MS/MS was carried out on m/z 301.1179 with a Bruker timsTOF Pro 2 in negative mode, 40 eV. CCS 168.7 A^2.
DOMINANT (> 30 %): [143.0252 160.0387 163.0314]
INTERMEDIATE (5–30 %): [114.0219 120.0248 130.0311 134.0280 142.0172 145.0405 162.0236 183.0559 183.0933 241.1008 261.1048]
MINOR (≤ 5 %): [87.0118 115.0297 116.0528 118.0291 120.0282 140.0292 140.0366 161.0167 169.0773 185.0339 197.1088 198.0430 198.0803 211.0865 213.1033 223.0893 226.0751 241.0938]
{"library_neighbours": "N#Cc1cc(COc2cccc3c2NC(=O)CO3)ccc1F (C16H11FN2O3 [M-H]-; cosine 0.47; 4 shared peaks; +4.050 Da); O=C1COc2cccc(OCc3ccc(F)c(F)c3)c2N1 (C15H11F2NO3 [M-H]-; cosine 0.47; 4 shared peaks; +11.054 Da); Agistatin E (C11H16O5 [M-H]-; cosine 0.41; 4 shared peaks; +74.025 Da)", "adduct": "[M-H]-", "formula": "C14H17F3N2O2", "fragments": "261.1048 C14H14FN2O2-, 163.0314 C8H4FN2O-, 162.0236 C8H3FN2O-, 160.0387 C7H5F3N-, 145.0405 C8H5N2O-", "rdbe": "6", "smiles": "CC1(C)OCCC1NC(=O)Cc1cnccc1C(F)(F)F"}
